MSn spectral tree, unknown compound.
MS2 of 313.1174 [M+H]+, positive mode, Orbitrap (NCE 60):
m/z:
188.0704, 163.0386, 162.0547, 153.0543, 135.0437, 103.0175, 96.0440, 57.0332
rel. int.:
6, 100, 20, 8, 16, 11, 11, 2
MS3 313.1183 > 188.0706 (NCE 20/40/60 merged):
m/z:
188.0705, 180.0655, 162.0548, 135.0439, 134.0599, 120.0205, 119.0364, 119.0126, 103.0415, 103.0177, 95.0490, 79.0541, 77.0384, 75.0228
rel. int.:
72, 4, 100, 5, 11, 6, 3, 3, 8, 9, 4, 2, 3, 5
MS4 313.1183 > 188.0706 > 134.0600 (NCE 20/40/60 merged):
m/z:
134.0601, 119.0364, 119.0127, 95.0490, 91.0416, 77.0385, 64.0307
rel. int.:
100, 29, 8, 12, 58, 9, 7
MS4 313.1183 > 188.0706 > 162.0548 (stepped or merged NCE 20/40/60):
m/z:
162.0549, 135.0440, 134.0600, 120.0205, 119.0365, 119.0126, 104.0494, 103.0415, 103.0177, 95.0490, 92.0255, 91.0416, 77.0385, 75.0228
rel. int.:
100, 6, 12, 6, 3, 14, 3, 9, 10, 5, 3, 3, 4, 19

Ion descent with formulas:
C17H17N2O4+ -(C6H7NO2)-> C11H10NO2+ -(C3H2O)-> C8H8NO+
C17H17N2O4+ -(C6H7NO2)-> C11H10NO2+ -(C2H2)-> C9H8NO2+
- Determine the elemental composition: C17H16N2O4
- SMILES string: COC(=O)c1ccc(C(=O)N2CC(Oc3cccnc3)C2)cc1
